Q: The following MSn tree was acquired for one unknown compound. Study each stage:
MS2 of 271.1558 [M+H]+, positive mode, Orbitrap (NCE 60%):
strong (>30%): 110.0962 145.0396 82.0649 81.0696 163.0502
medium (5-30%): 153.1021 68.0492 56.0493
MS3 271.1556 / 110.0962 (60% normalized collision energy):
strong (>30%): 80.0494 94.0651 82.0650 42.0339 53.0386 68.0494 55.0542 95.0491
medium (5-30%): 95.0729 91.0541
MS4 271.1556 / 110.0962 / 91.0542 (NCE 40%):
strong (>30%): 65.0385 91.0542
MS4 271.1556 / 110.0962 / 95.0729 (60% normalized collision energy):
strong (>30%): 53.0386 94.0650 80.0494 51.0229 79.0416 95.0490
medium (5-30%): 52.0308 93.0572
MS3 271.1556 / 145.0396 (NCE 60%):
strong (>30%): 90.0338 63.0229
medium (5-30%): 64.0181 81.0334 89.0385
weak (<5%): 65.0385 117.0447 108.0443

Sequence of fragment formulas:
C15H19N4O+, minus C8H7N3O gives C7H12N+, minus H5N gives C7H7+
C15H19N4O+, minus C8H7N3O gives C7H12N+, minus CH3 gives C6H9N+
C15H19N4O+, minus C7H14N2 gives C8H5N2O+
Q: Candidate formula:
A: C15H18N4O
Q: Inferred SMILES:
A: O=C(NC1CN2CCC1CC2)c1n[nH]c2ccccc12
Q: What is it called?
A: Facinicline
